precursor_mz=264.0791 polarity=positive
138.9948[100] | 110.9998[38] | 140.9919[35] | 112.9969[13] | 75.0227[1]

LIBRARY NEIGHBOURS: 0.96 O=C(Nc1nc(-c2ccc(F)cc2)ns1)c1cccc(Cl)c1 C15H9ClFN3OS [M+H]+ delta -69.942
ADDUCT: [M+H-NH3]+
NEUTRAL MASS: 280.0979
FORMULA: C14H17ClN2O2
FRAGMENTS: 138.9948 C7H4ClO+; 110.9998 C6H4Cl+
SMILES: NC(=O)CC1CCCCN1C(=O)c1cccc(Cl)c1
INSTRUMENT: Bruker timsTOF Pro 2
COLLISION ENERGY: 40 eV
CCS: 157.2
